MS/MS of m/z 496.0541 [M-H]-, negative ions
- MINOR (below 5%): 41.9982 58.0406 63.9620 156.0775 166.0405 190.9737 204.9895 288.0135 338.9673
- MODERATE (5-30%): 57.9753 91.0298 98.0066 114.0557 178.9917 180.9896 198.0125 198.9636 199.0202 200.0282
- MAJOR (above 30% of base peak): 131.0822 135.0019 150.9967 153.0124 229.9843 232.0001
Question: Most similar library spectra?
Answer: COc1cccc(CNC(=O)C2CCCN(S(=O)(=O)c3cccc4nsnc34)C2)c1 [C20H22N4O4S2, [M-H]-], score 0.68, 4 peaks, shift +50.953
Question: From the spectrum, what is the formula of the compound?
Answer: C17H19N7O5S3
Question: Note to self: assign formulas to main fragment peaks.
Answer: 153.0124 C6H5N2OS-, 150.9967 C6H3N2OS-, 135.0019 C6H3N2S-
Question: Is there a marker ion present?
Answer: 41.9982 = cyanate
Question: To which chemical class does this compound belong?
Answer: Organic acids and derivatives > Carboxylic acids and derivatives > Amino acids, peptides, and analogues
Question: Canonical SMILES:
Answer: NC(N)=NCCCC(NC(=O)c1sccc1NS(=O)(=O)c1cccc2nsnc12)C(=O)O
Question: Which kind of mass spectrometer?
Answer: Orbitrap ID-X
Question: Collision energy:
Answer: NCE 60%
